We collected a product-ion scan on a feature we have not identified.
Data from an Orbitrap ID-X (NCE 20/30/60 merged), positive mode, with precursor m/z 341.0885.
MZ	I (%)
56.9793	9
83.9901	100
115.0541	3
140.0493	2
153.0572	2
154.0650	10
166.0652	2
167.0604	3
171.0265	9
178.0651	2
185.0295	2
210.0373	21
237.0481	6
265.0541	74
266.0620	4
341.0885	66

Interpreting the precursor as [M+H]+ gives M = 341.0885 - 1.0073, i.e. 340.0812 Da.
Formula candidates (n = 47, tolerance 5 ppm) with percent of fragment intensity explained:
C16H18ClFN2OS 0.0 ppm, 88%
C15H18FN2O2PS +0.5 ppm, 98%
C17H16N4S2 -1.2 ppm, 100%
C11H15F3N4O3S -1.4 ppm, 94%
Formula C17H16N4S2 matches the most product ion signal (-1.2 ppm, 12 rings plus double bonds).
Main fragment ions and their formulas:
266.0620 C14H10N4S+, loss of C3H7S
265.0541 C14H9N4S+, loss of C3H8S
56.9793 C2HS+, loss of C15H16N4S
The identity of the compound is CCCSCc1nnc2sc(-c3cccc4ccccc34)nn12, formula C17H16N4S2.
Exact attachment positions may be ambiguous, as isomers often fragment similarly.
